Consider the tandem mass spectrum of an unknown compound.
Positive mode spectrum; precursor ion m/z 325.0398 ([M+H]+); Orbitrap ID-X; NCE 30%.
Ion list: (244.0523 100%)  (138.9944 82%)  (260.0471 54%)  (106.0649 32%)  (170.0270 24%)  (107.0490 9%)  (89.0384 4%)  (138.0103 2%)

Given [M+H]+, one obtains M = 325.0398 - 1.0073 = 324.0325 Da.
55 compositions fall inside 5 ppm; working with C14H13ClN2O3S (-3.1 ppm; RDBE 9).
Going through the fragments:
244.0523 C14H11ClNO+, loss of H3NO2S
170.0270 C7H8NO2S+, loss of C7H6ClNO
138.9944 C7H4ClO+, loss of C7H10N2O2S
107.0490 C7H7O+, loss of C7H7ClN2O2S
106.0649 C7H8N+, loss of C7H6ClNO3S
89.0384 C7H5+, loss of C7H9ClN2O3S
Substructure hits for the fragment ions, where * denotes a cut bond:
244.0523 *c1ccc(CNC(=O)c2ccccc2Cl)cc1
170.0270 *Cc1ccc(S(N)(=O)=O)cc1
138.9944 *C(=O)c1ccccc1Cl
107.0490 *C(=O)c1ccccc1*
Taken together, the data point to NS(=O)(=O)c1ccc(CNC(=O)c2ccccc2Cl)cc1 (C14H13ClN2O3S).
